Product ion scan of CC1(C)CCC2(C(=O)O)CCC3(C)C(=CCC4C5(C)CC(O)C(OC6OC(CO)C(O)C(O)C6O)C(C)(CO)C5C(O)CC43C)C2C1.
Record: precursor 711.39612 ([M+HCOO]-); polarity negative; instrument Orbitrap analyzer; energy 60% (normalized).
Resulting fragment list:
59.01346 | 100
71.01353 | 70
101.02394 | 55
